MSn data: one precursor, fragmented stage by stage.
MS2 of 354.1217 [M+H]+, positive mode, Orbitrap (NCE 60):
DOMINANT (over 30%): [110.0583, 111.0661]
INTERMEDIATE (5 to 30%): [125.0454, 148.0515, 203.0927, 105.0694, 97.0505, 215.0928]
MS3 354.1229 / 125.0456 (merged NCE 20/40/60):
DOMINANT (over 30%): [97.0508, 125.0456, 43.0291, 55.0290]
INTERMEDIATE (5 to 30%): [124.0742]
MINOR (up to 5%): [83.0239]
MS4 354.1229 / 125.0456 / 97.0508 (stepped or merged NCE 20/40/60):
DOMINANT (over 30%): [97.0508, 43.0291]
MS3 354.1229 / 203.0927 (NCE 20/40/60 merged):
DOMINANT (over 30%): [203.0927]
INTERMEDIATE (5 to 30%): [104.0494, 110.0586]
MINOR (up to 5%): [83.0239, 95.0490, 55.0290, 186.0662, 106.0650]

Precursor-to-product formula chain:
C14H20N5O4S+, minus C10H15NO3S gives C4H5N4O+, minus CO gives C3H5N4+
C14H20N5O4S+, minus C4H9NO3S gives C10H11N4O+
Q: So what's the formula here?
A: C14H19N5O4S
Q: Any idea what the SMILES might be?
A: CC(C)c1cc(OC)c(S(N)(=O)=O)cc1Oc1cnc(N)nc1N
Q: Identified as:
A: Gefapixant
